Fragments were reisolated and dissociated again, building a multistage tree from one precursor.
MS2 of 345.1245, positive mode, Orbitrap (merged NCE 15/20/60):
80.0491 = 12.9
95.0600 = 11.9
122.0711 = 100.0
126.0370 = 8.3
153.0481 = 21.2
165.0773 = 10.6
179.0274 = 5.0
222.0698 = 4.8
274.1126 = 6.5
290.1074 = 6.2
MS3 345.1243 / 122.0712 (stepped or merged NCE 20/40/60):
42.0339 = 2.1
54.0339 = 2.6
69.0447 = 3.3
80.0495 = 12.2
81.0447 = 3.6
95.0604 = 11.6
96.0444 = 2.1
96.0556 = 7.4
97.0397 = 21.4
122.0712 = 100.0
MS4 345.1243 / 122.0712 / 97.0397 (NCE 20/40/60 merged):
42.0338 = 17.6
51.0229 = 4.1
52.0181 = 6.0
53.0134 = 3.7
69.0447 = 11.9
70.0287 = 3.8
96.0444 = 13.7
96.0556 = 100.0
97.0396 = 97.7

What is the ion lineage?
C14H17N8OS+, minus C8H9N5OS gives C6H8N3+
- Selected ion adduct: [M+H]+
- Which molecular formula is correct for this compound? C14H16N8OS
- Annotated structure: Cc1sc(-n2cnnn2)c(C(=O)NCCNc2ncccn2)c1C
